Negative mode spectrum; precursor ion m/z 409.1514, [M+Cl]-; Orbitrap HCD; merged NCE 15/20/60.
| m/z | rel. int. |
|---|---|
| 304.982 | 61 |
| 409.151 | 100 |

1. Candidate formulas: C18H25F3N2O3 (+0.7 ppm), C23H31ClS (-4.0 ppm), C10H24F2N8O5 (-4.7 ppm); 37 CHNOPSFCl formulas within 5 ppm
2. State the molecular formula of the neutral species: C18H25F3N2O3
3. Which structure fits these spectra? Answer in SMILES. CC(CC1CCOC1)NC(=O)NCc1ccc(COCC(F)(F)F)cc1
